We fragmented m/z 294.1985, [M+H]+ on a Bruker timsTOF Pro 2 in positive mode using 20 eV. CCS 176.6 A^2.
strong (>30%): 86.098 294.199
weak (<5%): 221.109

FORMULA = C16H24FN3O
SMILES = CCN(CC)CC(=O)Nc1cc(F)cc(N2CCCC2)c1
NAME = 2-(diethylamino)-N-[3-fluoro-5-(pyrrolidin-1-yl)phenyl]acetamide
